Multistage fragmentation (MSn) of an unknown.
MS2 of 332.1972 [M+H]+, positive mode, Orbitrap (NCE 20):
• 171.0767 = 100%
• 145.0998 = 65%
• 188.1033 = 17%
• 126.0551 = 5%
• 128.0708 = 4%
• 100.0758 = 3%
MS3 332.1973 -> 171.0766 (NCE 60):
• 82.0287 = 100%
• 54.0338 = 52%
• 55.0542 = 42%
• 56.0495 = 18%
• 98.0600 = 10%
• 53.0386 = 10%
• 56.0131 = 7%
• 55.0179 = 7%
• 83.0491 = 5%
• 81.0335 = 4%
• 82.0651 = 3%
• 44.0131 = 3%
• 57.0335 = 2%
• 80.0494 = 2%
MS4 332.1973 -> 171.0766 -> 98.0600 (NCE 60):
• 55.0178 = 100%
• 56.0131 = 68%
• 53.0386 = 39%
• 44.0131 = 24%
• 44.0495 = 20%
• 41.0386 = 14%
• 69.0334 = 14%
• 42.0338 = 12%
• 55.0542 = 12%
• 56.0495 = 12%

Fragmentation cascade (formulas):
C18H26N3O3+ -(C11H15N)-> C7H11N2O3+ -(C2H3NO2)-> C5H8NO+
formula: C18H25N3O3
smiles: Cc1ccc2c(c1)C(NC(=O)NCC1CCC(C(N)=O)O1)C(C)C2
